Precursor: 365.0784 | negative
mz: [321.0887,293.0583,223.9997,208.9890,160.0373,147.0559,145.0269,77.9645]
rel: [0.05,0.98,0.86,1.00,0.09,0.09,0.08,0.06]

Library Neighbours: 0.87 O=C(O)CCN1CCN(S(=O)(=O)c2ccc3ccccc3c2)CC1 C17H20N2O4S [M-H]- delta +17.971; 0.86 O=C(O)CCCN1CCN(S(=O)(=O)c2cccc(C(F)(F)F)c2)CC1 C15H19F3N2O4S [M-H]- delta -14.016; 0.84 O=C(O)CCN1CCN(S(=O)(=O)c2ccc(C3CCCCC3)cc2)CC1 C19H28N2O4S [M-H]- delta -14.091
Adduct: [M-H]-
Candidate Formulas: C14H17F3N2O4S (-1.2 ppm), C12H19FN4O4S2 (+6.8 ppm), C11H21ClF2N2O5S (+7.9 ppm); 154 CHNOPSFCl formulas within 10 ppm
Formula: C14H17F3N2O4S
Fragments: 321.0887 C13H16F3N2O2S-, 293.0583 C11H12F3N2O2S-, 223.9997 C7H5F3NO2S-, 208.9890 C7H4F3O2S-, 145.0269 C7H4F3-, 77.9645 NO2S-
Neutral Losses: CO2 (carbon dioxide) to 321.0887
Groups: carboxylic acid, tertiary amine, sulfonamide, benzene ring, piperazine, trifluoromethyl
Smiles: FC(F)(F)c1cccc(S(=O)(=O)N2CCN(CCC(=O)O)CC2)c1
Instrument: Bruker timsTOF Pro 2
Collision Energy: 40 eV
Ccs: 182.8
